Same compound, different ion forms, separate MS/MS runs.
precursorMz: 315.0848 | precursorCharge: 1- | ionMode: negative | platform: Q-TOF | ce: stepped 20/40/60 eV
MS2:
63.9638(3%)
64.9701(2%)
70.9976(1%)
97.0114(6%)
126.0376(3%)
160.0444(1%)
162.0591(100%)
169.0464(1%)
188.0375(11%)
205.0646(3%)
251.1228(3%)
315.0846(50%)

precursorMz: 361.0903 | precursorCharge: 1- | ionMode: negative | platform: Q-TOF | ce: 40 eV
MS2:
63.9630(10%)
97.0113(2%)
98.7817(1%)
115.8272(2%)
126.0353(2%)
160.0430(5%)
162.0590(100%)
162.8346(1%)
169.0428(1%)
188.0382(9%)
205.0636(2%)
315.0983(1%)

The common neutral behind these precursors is 316.0921 from 315.0848 as [M-H]-, 316.0921 from 361.0903 as [M+HCOO]-.
Q: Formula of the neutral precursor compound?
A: C13H20N2O3S2
Q: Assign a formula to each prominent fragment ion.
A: from the [M-H]- precursor, 188.0375 C7H10NO3S-; 162.0591 C6H12NO2S-; 126.0376 C6H8NS-; 97.0114 C5H5S-
Q: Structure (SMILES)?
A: Cc1ccsc1CNC(=O)NCC1CCS(=O)(=O)CC1
Q: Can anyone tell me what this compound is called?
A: 1-[(1,1-dioxo-1lambda6-thian-4-yl)methyl]-3-[(3-methylthiophen-2-yl)methyl]urea
